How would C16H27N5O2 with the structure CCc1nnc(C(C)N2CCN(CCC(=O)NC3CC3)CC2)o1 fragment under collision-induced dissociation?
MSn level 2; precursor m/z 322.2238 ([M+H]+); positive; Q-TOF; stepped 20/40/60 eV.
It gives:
70.0651 2
82.0651 19
84.0806 5
96.0806 2
97.0761 8
110.0838 2
112.0996 4
125.1077 81
167.1181 3
223.1557 7
224.1763 100
322.2235 12
Ion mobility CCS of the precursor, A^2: 185.8
